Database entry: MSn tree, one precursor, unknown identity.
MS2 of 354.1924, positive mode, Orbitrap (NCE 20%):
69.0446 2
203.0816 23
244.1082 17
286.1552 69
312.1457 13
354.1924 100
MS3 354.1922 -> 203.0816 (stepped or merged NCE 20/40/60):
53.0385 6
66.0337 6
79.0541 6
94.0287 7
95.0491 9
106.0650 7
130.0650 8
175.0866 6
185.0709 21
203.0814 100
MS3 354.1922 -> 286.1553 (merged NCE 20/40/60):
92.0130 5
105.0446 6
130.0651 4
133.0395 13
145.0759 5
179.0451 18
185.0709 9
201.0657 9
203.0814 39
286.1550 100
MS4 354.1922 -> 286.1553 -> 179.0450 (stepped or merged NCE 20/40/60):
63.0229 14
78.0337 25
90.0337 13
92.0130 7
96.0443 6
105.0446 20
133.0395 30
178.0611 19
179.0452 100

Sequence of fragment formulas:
C19H24N5O2+ -(C8H13N3)-> C11H11N2O2+
C19H24N5O2+ -(C3H4N2)-> C16H20N3O2+
{"adduct": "[M+H]+", "formula": "C19H23N5O2", "smiles": "Cc1cc(C(=O)N2CCCC(n3ccnc3)C2)c2c(C(C)C)noc2n1"}
